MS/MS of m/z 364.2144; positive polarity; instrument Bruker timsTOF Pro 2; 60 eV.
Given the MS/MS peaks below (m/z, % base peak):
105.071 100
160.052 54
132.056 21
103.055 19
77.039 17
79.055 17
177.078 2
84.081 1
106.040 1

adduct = [M+H]+
formula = C21H25N5O
fragments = 160.052 C8H6N3O+, 132.056 C7H6N3+, 105.071 C8H9+, 103.055 C8H7+, 79.055 C6H7+, 77.039 C6H5+
rdbe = 12
smiles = Cc1[nH]nc2ncc(C(=O)NC3CCN(C(C)c4ccccc4)CC3)cc12
